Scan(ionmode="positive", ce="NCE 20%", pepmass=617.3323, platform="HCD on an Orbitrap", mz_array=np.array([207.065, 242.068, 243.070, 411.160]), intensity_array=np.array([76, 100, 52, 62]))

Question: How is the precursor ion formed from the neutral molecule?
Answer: [M+Na]+
Question: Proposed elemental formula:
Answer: C31H43FN8O3
Question: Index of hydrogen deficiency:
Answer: 14
